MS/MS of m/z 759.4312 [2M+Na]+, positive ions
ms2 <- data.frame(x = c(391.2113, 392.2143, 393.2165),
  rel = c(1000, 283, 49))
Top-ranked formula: C21H28N4O2. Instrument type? Bruker timsTOF Pro 2. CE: 40 eV. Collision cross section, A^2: 280.3.
